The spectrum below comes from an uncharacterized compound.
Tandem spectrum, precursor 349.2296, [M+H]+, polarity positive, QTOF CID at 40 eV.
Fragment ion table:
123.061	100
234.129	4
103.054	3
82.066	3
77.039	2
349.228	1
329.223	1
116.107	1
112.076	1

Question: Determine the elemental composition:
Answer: C20H29FN2O2
Question: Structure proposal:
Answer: c1(CN2CCC(C(=O)N3CC(C)OC(C)C3)CC2)ccc(F)cc1C
